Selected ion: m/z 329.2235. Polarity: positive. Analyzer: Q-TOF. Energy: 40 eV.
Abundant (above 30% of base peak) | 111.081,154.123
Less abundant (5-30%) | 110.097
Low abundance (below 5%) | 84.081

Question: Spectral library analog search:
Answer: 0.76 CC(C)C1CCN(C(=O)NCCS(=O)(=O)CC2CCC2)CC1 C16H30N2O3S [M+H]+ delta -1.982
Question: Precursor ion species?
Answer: [M+H]+
Question: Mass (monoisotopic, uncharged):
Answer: 328.2151
Question: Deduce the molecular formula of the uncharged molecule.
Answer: C20H28N2O2
Question: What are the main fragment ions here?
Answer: 154.123 C9H16NO+; 111.081 C7H11O+; 110.097 C7H12N+
Question: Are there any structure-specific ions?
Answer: 84.081 = tetrahydropyridinium (piperidine type)
Question: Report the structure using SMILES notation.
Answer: C(=O)(CCN1CCC2OCCCC2C1)N1CCc2ccccc2C1
